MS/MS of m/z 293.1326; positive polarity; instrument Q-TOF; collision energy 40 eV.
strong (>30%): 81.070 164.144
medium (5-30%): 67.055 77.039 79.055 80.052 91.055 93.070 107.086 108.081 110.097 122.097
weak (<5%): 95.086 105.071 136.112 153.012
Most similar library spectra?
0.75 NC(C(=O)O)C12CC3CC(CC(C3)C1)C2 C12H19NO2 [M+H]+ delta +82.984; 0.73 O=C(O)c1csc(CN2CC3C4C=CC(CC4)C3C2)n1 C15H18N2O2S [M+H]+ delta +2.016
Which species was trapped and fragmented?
[M+H]+
If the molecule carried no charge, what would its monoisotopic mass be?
292.1245
What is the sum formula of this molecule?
C15H20N2O2S
Which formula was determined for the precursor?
C15H21N2O2S+
Substructures:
carboxylic acid, tertiary amine, pyrrolidine, thiazole
What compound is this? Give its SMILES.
O=C(O)c1csc(CN2CC(C3CC3)CC2C2CC2)n1
Name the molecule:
rac-2-{[(2R,4S)-2,4-dicyclopropylpyrrolidin-1-yl]methyl}-1,3-thiazole-4-carboxylic acid
